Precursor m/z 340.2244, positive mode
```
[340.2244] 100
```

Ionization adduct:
[M+H]+
Which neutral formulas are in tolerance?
C18H25N7 (-0.1 ppm), C14H30FN3O5 (+0.5 ppm), C10H29N9O2S (+1.9 ppm), C15H34FN3S2 (-2.0 ppm); 12 CHNOPSFCl formulas within 5 ppm
Formula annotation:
C18H25N7
Structure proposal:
Cc1ncnc(N2CCN(c3ccnc(N4CCCC4)n3)CC2)c1C
Instrument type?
Orbitrap ID-X
Energy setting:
NCE 20%
